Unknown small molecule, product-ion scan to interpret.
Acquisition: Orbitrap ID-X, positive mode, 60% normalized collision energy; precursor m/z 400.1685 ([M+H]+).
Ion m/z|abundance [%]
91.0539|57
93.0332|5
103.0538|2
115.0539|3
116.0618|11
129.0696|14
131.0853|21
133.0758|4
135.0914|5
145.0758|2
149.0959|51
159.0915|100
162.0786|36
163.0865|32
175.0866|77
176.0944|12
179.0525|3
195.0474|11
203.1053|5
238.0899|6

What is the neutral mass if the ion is [M+H]+? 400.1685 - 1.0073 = 399.1612 Da.
55 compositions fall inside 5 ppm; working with C21H25N3O3S (-1.1 ppm; RDBE 11).
Consistent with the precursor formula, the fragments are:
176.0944 C10H12N2O+, loss of C11H14NO2S
175.0866 C10H11N2O+, loss of C11H15NO2S
163.0865 C9H11N2O+, loss of C12H15NO2S
162.0786 C9H10N2O+, loss of C12H16NO2S
159.0915 C10H11N2+, loss of C11H15NO3S
131.0853 C10H11+, loss of C11H15N3O3S
129.0696 C10H9+, loss of C11H17N3O3S
116.0618 C9H8+, loss of C12H18N3O3S
91.0539 C7H7+, loss of C14H19N3O3S; benzyl/tropylium
Output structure Cc1nn(CCNS(=O)(=O)c2ccc3c(c2)CCCC3)c(C)c1-c1ccco1, formula C21H25N3O3S.
